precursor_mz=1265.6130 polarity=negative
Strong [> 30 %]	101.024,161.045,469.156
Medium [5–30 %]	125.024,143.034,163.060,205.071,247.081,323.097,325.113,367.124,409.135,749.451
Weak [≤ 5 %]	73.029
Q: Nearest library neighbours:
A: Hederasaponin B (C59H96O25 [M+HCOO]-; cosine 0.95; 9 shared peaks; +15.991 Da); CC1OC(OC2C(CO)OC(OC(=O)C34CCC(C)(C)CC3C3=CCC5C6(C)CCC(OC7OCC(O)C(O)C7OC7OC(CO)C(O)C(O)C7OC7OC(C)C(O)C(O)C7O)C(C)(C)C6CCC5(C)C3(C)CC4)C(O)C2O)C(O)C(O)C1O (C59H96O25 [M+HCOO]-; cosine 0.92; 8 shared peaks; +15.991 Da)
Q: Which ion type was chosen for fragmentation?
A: [M+HCOO]-
Q: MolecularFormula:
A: C59H96O26
Q: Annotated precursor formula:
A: C60H97O28-
Q: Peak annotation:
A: 247.081 C10H15O7-, 161.045 C6H9O5-, 101.024 C4H5O3-
Q: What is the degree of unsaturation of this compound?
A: 12
Q: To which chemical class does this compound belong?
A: Lipids and lipid-like molecules > Prenol lipids
Q: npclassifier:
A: Terpenoids / Triterpenoids / Oleanane triterpenoids
Q: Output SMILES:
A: CC1OC(OC2C(CO)OC(OCC3OC(OC(=O)C45CCC(C)(C)CC4C4=CCC6C7(C)CCC(OC8OCC(O)C(O)C8OC8OC(CO)C(O)C(O)C8O)C(C)(C)C7CCC6(C)C4(C)CC5)C(O)C(O)C3O)C(O)C2O)C(O)C(O)C1O
Q: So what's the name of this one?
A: Ciwujianoside A1
Q: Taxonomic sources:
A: Eleutherococcus senticosus, Anemone flaccida, among others
Q: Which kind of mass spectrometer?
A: Orbitrap ID-X
Q: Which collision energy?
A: NCE 20%
